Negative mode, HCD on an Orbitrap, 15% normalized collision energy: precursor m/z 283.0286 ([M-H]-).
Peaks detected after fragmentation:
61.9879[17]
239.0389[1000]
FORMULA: C12H10ClFN2O3
GROUPS: carboxylic acid; lactam; benzene ring; aryl fluoride; aryl chloride
SMILES: O=C(O)C1=NN(Cc2ccc(F)cc2Cl)C(=O)CC1
NAME: 1-[(2-chloro-4-fluorophenyl)methyl]-6-oxo-1,4,5,6-tetrahydropyridazine-3-carboxylic acid
